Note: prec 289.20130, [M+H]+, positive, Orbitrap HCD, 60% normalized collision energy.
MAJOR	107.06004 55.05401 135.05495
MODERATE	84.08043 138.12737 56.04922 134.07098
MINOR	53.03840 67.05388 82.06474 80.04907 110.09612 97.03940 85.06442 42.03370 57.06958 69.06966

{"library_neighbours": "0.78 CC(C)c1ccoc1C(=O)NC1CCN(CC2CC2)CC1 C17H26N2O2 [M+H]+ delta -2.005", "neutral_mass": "288.1950", "formula": "C16H24N4O", "fragments": "138.12737 C9H16N+; 135.05495 C7H7N2O+; 134.07098 C7H8N3+; 107.06004 C6H7N2+; 84.08043 C5H10N+; 56.04922 C3H6N+; 55.05401 C4H7+; 53.03840 C4H5+", "rdbe": "7", "groups": "amide; tertiary amine; piperidine", "smiles": "C1CC(NC(=O)CCc2cnccn2)CCN1CC1CC1"}
